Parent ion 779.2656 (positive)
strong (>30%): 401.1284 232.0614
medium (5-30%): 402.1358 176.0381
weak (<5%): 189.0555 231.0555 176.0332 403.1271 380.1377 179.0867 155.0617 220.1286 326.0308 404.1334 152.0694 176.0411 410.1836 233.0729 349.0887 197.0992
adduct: [2M+Na]+
neutral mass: 378.1380
formula: C22H19FN2O3
smiles: CC(Oc1ccc(-c2ccccc2)cc1)C(=O)Nc1ccc(F)c(C(N)=O)c1
instrument: Bruker timsTOF Pro 2
collision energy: 60 eV
ccs: 272.9
